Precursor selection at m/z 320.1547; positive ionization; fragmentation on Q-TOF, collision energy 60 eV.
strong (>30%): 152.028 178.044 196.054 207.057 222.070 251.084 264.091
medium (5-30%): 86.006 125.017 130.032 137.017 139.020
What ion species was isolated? [M+H]+. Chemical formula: C15H21N5OS. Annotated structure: CC1(C)CCc2nnc(-c3csc(N4CCOCC4)n3)n2C1.
